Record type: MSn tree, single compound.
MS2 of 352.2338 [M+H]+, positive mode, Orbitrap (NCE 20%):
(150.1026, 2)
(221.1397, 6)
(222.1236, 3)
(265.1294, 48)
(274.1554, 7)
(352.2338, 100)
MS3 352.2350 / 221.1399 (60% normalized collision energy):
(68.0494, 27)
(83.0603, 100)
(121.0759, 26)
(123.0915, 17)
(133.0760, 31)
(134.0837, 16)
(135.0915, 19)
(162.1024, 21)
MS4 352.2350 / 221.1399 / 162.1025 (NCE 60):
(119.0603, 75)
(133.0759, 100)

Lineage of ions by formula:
C17H30N5O3+, minus C6H13NO2 gives C11H17N4O+, minus C2H5NO gives C9H12N3+
Question: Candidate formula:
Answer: C17H29N5O3
Question: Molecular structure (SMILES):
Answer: COCC(=O)NC1CN(C(=O)N(C)CC(C)C)CC1c1nccn1C
